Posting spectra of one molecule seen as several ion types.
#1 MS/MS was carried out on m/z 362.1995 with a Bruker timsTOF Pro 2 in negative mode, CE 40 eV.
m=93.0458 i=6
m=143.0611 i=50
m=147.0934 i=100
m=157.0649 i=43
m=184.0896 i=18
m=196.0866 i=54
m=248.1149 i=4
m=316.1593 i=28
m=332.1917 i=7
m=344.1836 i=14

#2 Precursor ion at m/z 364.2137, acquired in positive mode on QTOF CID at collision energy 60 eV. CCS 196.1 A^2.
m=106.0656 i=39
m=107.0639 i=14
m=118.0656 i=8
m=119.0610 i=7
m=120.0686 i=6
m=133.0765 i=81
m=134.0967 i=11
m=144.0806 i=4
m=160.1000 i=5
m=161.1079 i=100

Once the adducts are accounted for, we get 363.2068 from 362.1995 as [M-H]-, 363.2064 from 364.2137 as [M+H]+.
formula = C21H25N5O
fragments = from the [M-H]- precursor, 344.1836 C21H22N5-, 196.0866 C12H10N3-, 147.0934 C9H11N2-, 143.0611 C9H7N2-, 93.0458 C5H5N2-
smiles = c1cc(N2CCCC2)ncc1CNc1cc(-c2ccccc2)nn1CCO
name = 2-[3-phenyl-5-({[6-(pyrrolidin-1-yl)pyridin-3-yl]methyl}amino)-1H-pyrazol-1-yl]ethan-1-ol
